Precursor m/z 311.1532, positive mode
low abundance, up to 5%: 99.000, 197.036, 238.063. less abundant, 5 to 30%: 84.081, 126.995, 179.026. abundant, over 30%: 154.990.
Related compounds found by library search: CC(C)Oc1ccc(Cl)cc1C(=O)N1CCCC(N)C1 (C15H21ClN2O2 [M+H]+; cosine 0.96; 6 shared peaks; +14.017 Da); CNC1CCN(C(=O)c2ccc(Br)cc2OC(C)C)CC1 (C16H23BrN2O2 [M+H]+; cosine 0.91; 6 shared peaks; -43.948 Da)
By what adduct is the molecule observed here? [M+H]+
Mass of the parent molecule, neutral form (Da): 310.1448
Proposed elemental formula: C16H23ClN2O2
Key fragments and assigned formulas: 179.026 C10H8ClO+, 154.990 C7H4ClO2+, 126.995 C6H4ClO+, 99.000 C5H4Cl+, 84.081 C5H10N+
Structure, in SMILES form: CNC1CCCN(C(=O)c2cc(Cl)ccc2OC(C)C)C1
Which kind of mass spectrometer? Bruker timsTOF Pro 2
CE: 40 eV
CCS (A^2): 171.4
